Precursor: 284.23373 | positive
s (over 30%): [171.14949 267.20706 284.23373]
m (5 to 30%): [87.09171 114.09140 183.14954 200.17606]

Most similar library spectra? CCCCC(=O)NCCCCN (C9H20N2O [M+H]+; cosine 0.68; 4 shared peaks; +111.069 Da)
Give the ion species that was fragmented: [M+H]+
Molecular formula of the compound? C15H29N3O2
Enter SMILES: CC(C)CC(=O)N1CCN(C(=O)CCCCCN)CC1
Which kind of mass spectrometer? Orbitrap ID-X
CE: 20% (normalized)
